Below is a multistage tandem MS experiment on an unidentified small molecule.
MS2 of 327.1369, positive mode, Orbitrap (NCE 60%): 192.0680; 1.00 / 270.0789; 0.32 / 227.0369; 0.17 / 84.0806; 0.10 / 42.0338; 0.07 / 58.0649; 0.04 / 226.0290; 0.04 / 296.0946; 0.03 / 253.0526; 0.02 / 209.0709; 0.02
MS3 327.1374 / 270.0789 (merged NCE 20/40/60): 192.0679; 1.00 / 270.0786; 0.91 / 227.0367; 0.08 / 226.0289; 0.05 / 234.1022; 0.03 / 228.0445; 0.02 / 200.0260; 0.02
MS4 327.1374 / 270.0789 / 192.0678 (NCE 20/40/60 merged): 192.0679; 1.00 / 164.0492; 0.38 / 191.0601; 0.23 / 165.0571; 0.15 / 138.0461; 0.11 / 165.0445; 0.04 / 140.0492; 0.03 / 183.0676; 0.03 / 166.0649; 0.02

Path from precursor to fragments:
C18H20ClN4+, minus C3H7N gives C15H13ClN3+, minus C2H5ClN gives C13H8N2+
Ion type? [M+H]+. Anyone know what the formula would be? C18H19ClN4. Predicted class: Dibenzodiazepines. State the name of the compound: clozapine. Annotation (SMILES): c1ccc2c(c1)C(N1CCN(C)CC1)=Nc1cc(Cl)ccc1N2.
